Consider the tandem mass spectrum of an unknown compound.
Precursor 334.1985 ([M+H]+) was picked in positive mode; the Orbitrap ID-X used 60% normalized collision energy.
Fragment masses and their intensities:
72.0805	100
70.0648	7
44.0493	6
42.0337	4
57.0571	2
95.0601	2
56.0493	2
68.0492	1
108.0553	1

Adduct [M+H]+ -> M = 334.1985 - 1.0073 = 333.1912 Da
Of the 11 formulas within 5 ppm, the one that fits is C15H23N7O2 (-0.3 ppm, RDBE 8).
Candidate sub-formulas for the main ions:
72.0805 C4H10N+, loss of C11H14N6O2
70.0648 C4H8N+, loss of C11H16N6O2; pyrrolinium (proline/pyrrolidine immonium)
44.0493 C2H6N+, loss of C13H18N6O2
42.0337 C2H4N+, loss of C13H20N6O2
Assign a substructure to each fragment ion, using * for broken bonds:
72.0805 *CCN(C)C
70.0648 *CCN(C)C
Best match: Cc1nc(C2CCN(C(=O)Nc3cnn(CCN(C)C)c3)C2)no1 [C15H23N7O2]
